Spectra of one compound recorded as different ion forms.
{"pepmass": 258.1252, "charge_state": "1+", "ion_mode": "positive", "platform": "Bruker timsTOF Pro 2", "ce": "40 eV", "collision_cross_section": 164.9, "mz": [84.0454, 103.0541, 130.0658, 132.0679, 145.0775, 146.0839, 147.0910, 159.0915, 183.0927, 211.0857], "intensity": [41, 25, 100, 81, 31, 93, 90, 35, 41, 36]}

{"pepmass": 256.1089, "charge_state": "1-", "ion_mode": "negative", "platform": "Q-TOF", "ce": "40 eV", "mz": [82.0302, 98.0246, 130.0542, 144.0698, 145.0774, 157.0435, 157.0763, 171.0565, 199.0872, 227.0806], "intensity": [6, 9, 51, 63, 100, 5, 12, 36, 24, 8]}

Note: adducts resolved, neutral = 257.1179 from 258.1252 as [M+H]+, 257.1162 from 256.1089 as [M-H]-.
- Anyone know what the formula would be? C14H15N3O2
- Fragment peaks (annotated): from the [M+H]+ precursor, 147.0910 C9H11N2+; 146.0839 C9H10N2+; 132.0679 C8H8N2+; 130.0658 C9H8N+; 84.0454 C4H6NO+
- Deduced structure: Cc1cc2cc(NC(=O)C3CNC(=O)C3)ccc2[nH]1
- Which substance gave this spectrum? N-(2-methyl-1H-indol-5-yl)-5-oxopyrrolidine-3-carboxamide
